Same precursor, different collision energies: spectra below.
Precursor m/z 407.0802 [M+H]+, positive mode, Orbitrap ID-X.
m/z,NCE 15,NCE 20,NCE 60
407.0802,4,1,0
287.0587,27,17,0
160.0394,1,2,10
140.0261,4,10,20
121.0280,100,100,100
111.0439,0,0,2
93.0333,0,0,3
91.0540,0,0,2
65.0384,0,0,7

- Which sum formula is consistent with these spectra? C22H15ClN2O4
- Please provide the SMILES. O=C(Nc1ccc(Cl)cc1CN1C(=O)c2ccccc2C1=O)c1ccccc1O
- Exam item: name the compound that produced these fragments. CPPHA
